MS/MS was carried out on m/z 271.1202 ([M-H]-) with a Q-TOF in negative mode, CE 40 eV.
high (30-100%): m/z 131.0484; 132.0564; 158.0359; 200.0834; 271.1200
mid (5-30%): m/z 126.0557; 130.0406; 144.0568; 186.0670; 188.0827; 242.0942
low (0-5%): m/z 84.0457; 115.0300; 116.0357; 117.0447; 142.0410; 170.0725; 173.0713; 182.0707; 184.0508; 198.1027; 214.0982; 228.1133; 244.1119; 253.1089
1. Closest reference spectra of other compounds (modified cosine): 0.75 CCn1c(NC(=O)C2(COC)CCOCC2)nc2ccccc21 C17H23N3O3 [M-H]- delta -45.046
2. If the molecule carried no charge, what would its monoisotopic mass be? 272.1273
3. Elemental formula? C14H16N4O2
4. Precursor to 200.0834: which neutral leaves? C3H5NO
5. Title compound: 3-methyl-6-oxo-N-{1H-pyrrolo[2,3-c]pyridin-5-yl}piperidine-3-carboxamide
6. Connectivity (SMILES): CC1(C(=O)Nc2cc3cc[nH]c3cn2)CCC(=O)NC1
